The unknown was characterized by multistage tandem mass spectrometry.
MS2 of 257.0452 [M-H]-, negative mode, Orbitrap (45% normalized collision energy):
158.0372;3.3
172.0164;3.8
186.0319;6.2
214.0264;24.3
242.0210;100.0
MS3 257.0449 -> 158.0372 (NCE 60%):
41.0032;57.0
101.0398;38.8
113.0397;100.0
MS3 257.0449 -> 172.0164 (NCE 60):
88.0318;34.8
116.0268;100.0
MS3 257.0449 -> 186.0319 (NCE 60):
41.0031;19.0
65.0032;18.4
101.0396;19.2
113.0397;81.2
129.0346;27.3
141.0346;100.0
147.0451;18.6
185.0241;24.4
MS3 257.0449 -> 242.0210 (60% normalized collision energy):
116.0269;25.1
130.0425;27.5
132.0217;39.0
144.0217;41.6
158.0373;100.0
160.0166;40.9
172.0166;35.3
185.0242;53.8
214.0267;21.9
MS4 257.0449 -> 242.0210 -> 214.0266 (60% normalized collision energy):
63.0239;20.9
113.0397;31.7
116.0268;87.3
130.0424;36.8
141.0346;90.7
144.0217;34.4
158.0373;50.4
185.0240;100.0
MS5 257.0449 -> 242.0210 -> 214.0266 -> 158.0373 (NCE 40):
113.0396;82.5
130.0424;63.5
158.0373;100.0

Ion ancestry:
C14H9O5- -(CH3)-> C13H6O5- -(CO)-> C12H6O4- -(C2O2)-> C10H6O2-
1. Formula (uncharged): C14H10O5
2. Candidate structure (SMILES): COc1cc(O)cc2oc3cc(O)ccc3c(=O)c12
